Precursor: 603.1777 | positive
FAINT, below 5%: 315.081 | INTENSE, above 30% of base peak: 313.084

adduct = [2M+Na]+
neutral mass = 290.0934
formula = C14H15ClN4O
instrument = Bruker timsTOF Pro 2
collision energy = 40 eV
ccs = 227.6
